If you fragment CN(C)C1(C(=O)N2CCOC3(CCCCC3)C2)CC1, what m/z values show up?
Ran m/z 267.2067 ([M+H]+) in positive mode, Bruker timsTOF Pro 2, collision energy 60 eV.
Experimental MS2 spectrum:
95.0857:2[C7H11+] 86.0964:6[C5H12N+] 84.0807:100[C5H10N+] 69.0571:34[C4H7N+] 68.0495:72[C4H6N+]
